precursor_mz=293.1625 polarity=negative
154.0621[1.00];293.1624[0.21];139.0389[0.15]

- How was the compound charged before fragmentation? [M-H]-
- What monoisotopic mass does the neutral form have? 294.1692
- Provide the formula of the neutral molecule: C14H22N4O3
- What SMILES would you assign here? COC(=O)c1cc(NC(=O)NCC2(C(C)C)CC2)n(C)n1
- Which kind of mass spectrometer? Bruker timsTOF Pro 2
- Energy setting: stepped 20/40/60 eV
- CCS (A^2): 180.4
